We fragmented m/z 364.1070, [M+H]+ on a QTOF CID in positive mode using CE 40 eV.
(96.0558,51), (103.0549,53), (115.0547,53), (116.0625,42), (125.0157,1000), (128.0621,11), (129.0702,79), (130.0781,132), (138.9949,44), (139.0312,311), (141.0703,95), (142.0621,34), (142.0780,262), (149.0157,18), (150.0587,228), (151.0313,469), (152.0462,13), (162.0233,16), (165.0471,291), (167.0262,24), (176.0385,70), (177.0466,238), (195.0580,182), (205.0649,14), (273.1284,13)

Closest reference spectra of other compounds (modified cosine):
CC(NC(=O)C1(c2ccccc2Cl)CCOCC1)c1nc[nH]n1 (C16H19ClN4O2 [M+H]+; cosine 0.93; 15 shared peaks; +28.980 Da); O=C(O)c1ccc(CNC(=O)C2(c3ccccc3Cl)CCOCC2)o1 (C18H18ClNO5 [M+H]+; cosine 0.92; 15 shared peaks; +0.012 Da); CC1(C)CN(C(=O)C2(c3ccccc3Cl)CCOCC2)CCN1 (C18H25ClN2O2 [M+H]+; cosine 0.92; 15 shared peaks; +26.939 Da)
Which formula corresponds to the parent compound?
C17H18ClN3O4
Structure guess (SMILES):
O=C(O)Cn1ccc(NC(=O)C2(c3ccccc3Cl)CCOCC2)n1
Identity:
2-{3-[4-(2-chlorophenyl)oxane-4-amido]-1H-pyrazol-1-yl}acetic acid
